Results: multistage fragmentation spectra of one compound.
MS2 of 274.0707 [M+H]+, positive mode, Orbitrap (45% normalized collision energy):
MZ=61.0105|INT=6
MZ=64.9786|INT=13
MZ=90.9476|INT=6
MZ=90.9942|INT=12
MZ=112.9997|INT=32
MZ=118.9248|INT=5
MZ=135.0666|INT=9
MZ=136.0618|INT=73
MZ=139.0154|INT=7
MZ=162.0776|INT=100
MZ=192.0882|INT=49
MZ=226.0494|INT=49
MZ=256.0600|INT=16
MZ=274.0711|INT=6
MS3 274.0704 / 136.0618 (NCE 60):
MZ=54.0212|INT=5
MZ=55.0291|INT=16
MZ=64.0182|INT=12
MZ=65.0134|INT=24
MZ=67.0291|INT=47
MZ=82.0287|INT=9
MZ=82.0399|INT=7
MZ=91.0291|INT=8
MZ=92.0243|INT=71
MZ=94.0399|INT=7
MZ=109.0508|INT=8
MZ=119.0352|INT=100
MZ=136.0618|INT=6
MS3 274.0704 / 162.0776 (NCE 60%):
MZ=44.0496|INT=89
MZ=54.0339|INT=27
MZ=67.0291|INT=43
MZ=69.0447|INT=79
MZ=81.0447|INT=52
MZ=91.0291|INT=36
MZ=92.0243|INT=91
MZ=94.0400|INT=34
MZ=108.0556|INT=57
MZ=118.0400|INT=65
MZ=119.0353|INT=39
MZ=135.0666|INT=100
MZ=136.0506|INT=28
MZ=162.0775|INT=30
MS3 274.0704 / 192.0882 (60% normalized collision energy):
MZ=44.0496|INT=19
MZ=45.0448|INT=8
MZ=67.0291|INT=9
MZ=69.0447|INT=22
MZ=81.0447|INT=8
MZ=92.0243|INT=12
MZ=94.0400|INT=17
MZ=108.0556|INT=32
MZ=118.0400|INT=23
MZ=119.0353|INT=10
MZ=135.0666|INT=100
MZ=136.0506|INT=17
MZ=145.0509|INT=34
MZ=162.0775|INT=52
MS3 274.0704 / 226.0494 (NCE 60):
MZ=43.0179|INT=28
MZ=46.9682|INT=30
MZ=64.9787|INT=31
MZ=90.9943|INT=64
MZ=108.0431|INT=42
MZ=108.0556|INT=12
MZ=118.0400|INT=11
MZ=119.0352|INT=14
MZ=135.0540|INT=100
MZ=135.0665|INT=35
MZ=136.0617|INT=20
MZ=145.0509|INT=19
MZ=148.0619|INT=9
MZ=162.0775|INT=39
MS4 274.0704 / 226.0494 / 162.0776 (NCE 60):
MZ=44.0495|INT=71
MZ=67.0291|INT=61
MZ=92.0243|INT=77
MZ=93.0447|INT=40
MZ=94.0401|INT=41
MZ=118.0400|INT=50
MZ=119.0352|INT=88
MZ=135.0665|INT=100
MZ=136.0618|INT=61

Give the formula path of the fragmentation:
C8H13N5O4P+, minus C3H7O4P gives C5H6N5+
C8H13N5O4P+, minus CH5O4P gives C7H8N5+
C8H13N5O4P+, minus H3O3P gives C8H10N5O+
C8H13N5O4P+, minus CH4O2 gives C7H9N5O2P+, minus HO2P gives C7H8N5+
- Which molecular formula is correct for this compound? C8H12N5O4P
- What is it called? Adefovir
- Top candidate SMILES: Nc1ncnc2c1ncn2CCOCP(=O)(O)O
